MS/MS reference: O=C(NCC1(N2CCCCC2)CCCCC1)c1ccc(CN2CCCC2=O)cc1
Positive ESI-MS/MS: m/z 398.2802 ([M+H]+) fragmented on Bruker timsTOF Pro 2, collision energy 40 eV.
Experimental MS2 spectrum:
202.0870 100 C12H12NO2+,
219.1138 14 C12H15N2O2+,
86.0977 12 C5H12N+,
313.1922 11 C19H25N2O2+,
134.0610 4 C8H8NO+,
95.0866 3 C7H11+
Ion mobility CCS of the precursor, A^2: 209.4
